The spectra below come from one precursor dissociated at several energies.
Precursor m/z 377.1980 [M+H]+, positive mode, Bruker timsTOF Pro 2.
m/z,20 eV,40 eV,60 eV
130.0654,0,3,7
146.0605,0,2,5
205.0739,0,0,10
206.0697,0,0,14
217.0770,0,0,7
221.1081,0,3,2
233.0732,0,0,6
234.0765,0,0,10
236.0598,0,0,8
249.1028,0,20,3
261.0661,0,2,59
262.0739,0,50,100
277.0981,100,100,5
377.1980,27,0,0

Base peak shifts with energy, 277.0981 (C17H13N2O2+) first, then 262.0739 (C16H10N2O2+) at the top of the ramp.
Q: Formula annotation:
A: C22H24N4O2
Q: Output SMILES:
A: COc1ccccc1-c1nn(-c2ccccc2)cc1C(=O)N(C)C1CCNC1
Q: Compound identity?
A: 3-(2-methoxyphenyl)-N-methyl-1-phenyl-N-(pyrrolidin-3-yl)-1H-pyrazole-4-carboxamide
